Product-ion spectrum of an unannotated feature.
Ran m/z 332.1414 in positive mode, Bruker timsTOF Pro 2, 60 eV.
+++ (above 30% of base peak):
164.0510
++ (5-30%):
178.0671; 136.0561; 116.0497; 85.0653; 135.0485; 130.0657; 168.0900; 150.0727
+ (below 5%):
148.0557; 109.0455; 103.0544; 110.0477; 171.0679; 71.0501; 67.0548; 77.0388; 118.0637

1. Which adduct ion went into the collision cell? [M+H]+
2. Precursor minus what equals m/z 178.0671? C7H10N2O2
3. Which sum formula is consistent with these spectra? C17H18FN3O3
4. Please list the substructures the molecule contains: benzene ring; indole; aryl fluoride
5. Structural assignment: Cc1cc2c(F)c(OCc3nnc(C4CCCOC4)o3)ccc2[nH]1
